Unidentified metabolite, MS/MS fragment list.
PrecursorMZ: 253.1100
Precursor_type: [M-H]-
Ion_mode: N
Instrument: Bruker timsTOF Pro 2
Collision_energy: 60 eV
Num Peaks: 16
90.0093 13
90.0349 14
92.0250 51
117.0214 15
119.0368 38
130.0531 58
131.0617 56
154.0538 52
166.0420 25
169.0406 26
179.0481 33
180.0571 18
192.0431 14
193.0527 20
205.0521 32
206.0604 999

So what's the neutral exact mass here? 254.1168. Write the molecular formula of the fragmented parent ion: C14H13N4O-. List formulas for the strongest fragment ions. 205.0521 C12H5N4-, 154.0538 C10H6N2-, 119.0368 C5H3N4-, 92.0250 C4H2N3-. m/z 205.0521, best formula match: C12H5N4-. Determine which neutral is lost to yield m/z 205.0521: C2H8O. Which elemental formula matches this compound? C14H14N4O. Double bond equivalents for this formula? 10. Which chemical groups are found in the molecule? aniline nitrogen, nitrile, benzene ring. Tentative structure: CCOCc1cccc(Nc2cncc(C#N)n2)c1. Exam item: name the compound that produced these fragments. 6-{[3-(ethoxymethyl)phenyl]amino}pyrazine-2-carbonitrile.
